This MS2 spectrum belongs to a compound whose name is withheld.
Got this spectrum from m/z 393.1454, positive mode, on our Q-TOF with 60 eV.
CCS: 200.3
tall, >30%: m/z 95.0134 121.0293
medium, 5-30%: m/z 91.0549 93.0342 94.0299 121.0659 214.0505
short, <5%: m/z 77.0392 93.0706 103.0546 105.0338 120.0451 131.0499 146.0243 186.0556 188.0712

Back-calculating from [M+H]+, 393.1454 - 1.0073 yields a neutral mass of 392.1381 Da.
10 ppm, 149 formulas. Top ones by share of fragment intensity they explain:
C15H20N8O3S +0.6 ppm, 100%
C19H21FN2O6 -0.6 ppm, 100%
C15H17F5N6O -0.7 ppm, 100%
C15H18ClFN10 -1.8 ppm, 100%
C22H20N2O5 +2.3 ppm, 100%
Coverage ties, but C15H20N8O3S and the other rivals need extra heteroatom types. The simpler C22H20N2O5 is right (+2.3 ppm; RDBE 14).
So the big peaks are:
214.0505 C12H8NO3+, loss of C10H13NO2
121.0659 C8H9O+, loss of C14H12N2O4
95.0134 C5H3O2+, loss of C17H18N2O3
94.0299 C5H4NO+, loss of C17H17NO4
91.0549 C7H7+, loss of C15H14N2O5; benzyl/tropylium
Substructures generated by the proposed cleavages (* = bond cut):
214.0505 *C(=O)c1ccc(NC(=O)c2ccco2)cc1
95.0134 *C(=O)c1ccco1
91.0549 *C(*)c1ccccc1
Output: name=methyl 3-{[4-(furan-2-amido)phenyl]formamido}-3-phenylpropanoate; formula=C22H20N2O5; smiles=c1cc(NC(=O)c2ccco2)ccc1C(=O)NC(CC(=O)OC)c1ccccc1
